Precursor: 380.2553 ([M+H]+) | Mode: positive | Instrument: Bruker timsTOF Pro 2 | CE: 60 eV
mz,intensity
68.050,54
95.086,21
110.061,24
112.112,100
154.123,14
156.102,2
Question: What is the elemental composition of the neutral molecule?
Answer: C20H33N3O4
Question: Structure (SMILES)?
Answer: Cc1noc(C)c1CN(C)C(=O)C1(NC(=O)OC(C)(C)C)CCC(C)CC1
